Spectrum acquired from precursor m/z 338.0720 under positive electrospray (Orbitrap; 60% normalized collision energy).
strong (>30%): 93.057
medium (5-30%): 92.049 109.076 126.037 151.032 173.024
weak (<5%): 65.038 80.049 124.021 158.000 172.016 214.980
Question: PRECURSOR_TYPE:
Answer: [M+H]+
Question: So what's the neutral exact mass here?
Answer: 337.0652
Question: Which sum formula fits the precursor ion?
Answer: C15H17ClN3O2S+
Question: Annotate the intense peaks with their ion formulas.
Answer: 151.032 C7H7N2S+, 93.057 C6H7N+, 92.049 C6H6N+
Question: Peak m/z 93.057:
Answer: C6H7N+
Question: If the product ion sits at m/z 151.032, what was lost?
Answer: C8H10ClNO2
Question: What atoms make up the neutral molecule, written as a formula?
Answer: C15H16ClN3O2S
Question: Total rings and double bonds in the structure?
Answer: 9
Question: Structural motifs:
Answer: methoxy, aniline nitrogen, benzene ring, pyridine, aryl chloride
Question: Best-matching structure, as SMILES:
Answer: COc1cc(NC(=S)NCc2cccnc2)c(OC)cc1Cl
